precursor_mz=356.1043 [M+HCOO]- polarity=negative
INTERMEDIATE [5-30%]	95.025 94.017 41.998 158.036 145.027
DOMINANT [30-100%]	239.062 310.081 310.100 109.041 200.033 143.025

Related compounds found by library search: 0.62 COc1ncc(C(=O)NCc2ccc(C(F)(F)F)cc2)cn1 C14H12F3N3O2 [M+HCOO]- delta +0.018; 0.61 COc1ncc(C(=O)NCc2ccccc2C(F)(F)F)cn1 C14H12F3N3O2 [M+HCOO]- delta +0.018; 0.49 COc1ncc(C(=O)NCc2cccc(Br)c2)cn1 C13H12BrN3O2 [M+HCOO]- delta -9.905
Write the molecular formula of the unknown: C17H14FN3O2
What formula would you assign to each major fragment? 95.025 C4H3N2O-; 41.998 CNO-
Which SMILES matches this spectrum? CCc1nnc(-c2ccc(NC(=O)c3ccc(F)cc3)cc2)o1
Instrument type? Orbitrap ID-X, MSn scans merged into one pseudo-MS2
Energy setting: stepped or merged NCE 15/20/40/60
